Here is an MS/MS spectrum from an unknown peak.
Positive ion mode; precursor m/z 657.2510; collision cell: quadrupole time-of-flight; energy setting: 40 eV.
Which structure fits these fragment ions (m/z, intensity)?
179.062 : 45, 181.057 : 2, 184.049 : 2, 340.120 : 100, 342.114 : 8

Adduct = [2M+Na]+
Formula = C15H19N5OS
Groups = urea; thiazole; pyrimidine
Smiles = C1(c2ncc(NC(=O)NCC(C)c3ncc(C)s3)cn2)CC1
